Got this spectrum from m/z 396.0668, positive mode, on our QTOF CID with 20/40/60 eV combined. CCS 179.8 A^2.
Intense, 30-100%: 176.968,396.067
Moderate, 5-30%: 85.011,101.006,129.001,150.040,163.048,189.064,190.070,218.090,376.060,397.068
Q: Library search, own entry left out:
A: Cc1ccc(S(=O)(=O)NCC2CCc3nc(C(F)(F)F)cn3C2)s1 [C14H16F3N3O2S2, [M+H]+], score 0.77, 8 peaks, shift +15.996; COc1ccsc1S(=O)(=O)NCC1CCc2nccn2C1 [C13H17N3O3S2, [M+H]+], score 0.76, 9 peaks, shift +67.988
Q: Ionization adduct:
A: [M+H]+
Q: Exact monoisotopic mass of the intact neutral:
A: 395.0585
Q: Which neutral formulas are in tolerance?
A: C15H13N3O10 (-1.4 ppm), C14H16F3N3O3S2 (+2.5 ppm), C19H19ClFNOS2 (+3.7 ppm), C9H17ClF3N7OS2 (+4.7 ppm), C11H10ClF4N9O (-9.6 ppm); 190 CHNOPSFCl formulas within 10 ppm
Q: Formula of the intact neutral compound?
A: C14H16F3N3O3S2
Q: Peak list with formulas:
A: 189.064 C8H8F3N2+, 176.968 C5H5O3S2+, 85.011 C4H5S+
Q: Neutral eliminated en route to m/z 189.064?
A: C6H9NO3S2
Q: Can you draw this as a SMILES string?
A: COc1ccsc1S(=O)(=O)NCC1CCc2nc(C(F)(F)F)cn2C1
